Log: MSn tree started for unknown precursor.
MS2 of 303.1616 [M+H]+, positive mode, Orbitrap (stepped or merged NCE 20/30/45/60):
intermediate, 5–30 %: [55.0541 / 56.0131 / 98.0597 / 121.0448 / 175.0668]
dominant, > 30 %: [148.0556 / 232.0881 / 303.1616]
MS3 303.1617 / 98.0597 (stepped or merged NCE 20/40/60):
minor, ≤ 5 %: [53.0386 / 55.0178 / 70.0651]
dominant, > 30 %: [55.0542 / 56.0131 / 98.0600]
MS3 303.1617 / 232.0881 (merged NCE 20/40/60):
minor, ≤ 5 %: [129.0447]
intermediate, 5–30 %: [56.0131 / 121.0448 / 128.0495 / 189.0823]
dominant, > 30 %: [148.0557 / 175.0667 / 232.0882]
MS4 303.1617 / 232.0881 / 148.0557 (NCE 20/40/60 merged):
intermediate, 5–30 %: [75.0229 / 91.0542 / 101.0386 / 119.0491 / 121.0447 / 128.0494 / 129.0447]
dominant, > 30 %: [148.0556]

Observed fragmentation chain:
C16H20FN4O+, minus C11H12FN3 gives C5H8NO+
C16H20FN4O+, minus C4H9N gives C12H11FN3O+
{"formula": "C16H19FN4O", "smiles": "Cc1nccn1-c1ccc(F)cc1CNC(=O)N1CCCC1"}
